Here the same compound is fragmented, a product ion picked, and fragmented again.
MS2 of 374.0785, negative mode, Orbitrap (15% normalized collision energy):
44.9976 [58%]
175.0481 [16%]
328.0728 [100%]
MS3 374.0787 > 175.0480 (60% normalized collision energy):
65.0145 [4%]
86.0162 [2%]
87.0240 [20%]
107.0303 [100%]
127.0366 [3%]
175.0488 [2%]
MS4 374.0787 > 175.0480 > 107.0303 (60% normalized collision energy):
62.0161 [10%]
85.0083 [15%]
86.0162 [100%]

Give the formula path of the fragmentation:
C15H15F3N3O3S- -(C8H9NO3S)-> C7H6F3N2-
ADDUCT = [M+HCOO]-
FORMULA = C14H14F3N3OS
SMILES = O=C(NCCn1nc(C(F)(F)F)cc1C1CC1)c1ccsc1
